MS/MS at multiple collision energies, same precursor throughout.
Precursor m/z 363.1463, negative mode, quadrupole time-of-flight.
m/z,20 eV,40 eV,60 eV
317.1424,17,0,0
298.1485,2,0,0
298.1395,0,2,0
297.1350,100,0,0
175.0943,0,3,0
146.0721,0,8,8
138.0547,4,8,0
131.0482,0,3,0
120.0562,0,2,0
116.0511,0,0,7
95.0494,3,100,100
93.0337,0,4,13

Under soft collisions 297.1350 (C16H17N4O2-) leads; under hard collisions 95.0494 (C6H7O-) leads.
Adduct	[M+HCOO]-
Formula	C16H19FN4O2
Smiles	O=C(CCc1ccco1)NCC1CC(F)CN1c1cccnn1
